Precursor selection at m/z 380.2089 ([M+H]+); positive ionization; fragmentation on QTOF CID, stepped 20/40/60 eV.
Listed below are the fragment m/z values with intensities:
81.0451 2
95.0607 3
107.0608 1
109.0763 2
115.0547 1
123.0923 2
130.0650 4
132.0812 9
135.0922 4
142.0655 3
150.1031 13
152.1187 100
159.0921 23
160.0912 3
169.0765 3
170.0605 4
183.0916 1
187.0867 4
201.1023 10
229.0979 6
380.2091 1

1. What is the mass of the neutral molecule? 379.2008
2. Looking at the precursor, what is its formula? C21H26N5O2+
3. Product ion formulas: 229.0979 C13H13N2O2+, 201.1023 C12H13N2O+, 170.0605 C11H8NO+, 159.0921 C10H11N2+, 152.1187 C8H14N3+, 150.1031 C8H12N3+, 135.0922 C8H11N2+, 132.0812 C9H10N+
4. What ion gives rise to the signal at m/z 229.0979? C13H13N2O2+
5. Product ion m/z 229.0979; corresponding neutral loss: C8H13N3
6. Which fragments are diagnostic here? 159.0921 = tryptophan immonium; 130.0650 = indolylmethyl (quinolinium)
7. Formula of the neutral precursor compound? C21H25N5O2
8. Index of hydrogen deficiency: 12
9. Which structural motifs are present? amide; benzene ring; indole; piperidine; pyrazole
10. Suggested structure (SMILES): CC(=O)NC(Cc1c[nH]c2ccccc12)C(=O)N1CCC(c2ccn[nH]2)CC1
